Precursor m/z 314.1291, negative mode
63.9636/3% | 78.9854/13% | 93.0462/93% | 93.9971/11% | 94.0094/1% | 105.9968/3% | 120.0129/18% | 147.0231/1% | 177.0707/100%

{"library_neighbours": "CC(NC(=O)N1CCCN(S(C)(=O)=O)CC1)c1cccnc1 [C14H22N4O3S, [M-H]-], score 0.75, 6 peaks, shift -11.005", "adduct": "[M-H]-", "formula": "C12H21N5O3S", "precursor_ion": "C12H20N5O3S-", "fragments": "177.0707 C6H13N2O2S-; 120.0129 C3H6NO2S-; 93.0462 C5H5N2-", "smiles": "CC(NC(=O)N1CCCN(S(C)(=O)=O)CC1)c1cn[nH]c1", "name": "4-methanesulfonyl-N-[1-(1H-pyrazol-4-yl)ethyl]-1,4-diazepane-1-carboxamide", "instrument": "Bruker timsTOF Pro 2", "collision_energy": "40 eV", "ccs": "165.7"}
